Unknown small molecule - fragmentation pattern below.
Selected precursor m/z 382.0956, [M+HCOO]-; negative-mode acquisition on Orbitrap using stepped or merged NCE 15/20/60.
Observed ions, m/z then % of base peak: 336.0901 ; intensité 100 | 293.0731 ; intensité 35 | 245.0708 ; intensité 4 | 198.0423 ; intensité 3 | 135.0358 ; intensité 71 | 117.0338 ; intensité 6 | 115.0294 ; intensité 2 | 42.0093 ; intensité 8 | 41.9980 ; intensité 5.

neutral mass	337.0975
precursor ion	C18H13FN5O4-
fragments	336.0901 C17H11FN5O2-; 198.0423 C9H4N5O-; 41.9980 CNO-
neutral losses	CH2O2 (formic acid from the adduct) to 336.0901
diagnostic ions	41.9980 = cyanate
formula	C17H12FN5O2
rdbe	14
groups	amide; benzene ring; furan; aryl fluoride
smiles	O=C(NCc1nnnn1-c1ccc(F)cc1)c1cc2ccccc2o1
